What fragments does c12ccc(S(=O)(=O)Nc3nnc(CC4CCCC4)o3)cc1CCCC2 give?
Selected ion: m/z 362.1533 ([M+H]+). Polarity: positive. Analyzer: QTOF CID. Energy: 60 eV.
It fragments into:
Strong	91.055 [C7H7+]
Medium	115.055 [C9H7+] 116.063 [C9H8+] 129.071 [C10H9+] 131.086 [C10H11+]
Weak	103.055 [C8H7+] 128.063
CCS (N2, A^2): 193.7
